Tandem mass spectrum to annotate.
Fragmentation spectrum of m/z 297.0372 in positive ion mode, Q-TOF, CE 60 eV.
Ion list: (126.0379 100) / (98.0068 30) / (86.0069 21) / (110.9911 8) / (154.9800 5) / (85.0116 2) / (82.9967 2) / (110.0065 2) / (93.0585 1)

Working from [M+H]+: M = 297.0372 - 1.0073 = 296.0299 Da.
Of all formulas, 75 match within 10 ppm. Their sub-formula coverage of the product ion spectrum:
C12H10ClFN4S +0.2 ppm, 100%
C12H12N2O3S2 +3.3 ppm, 100%
C8H12N2O8S -5.1 ppm, 100%
C8H12N2O8S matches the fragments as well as C12H12N2O3S2; still, the formula is C12H12N2O3S2 (+3.3 ppm, RDBE 8).
Interpreting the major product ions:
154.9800 C6H3O3S+, loss of C6H10N2S
126.0379 C6H8NS+, loss of C6H5NO3S
110.9911 C5H3OS+, loss of C7H10N2O2S
98.0068 C4H4NS+, loss of C8H9NO3S
86.0069 C3H4NS+, loss of C9H9NO3S
Substructure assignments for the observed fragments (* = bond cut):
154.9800 *C(=O)c1ccc(C(=O)O)s1
126.0379 *C(C)(C)c1nccs1
86.0069 *c1nccs1
The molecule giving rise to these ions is CC(C)(NC(=O)c1ccc(C(=O)O)s1)c1nccs1 (C12H12N2O3S2).
